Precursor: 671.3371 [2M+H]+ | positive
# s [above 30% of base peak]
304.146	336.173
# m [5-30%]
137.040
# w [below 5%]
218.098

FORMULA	C17H22FN3O3
INSTRUMENT	Bruker timsTOF Pro 2
COLLISION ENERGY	20/40/60 eV combined
CCS	250.4
